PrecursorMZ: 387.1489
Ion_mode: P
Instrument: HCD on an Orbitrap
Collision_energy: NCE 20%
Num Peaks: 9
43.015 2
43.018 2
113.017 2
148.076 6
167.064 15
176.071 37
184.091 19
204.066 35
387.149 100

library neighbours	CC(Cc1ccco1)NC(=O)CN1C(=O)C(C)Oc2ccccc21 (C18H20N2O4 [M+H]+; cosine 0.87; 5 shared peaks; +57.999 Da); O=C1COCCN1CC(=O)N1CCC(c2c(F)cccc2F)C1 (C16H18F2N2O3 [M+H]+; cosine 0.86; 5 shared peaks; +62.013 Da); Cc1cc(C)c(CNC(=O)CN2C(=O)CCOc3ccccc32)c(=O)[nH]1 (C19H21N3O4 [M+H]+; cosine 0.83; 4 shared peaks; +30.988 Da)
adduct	[M+H]+
neutral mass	386.1413
formula	C19H22N4O3S
fragments	204.066 C11H10NO3+; 184.091 C8H14N3S+; 176.071 C10H10NO2+; 167.064 C8H11N2S+; 148.076 C9H10NO+
smiles	CC1Oc2ccccc2N(CC(=O)NC2CCN(c3nccs3)CC2)C1=O
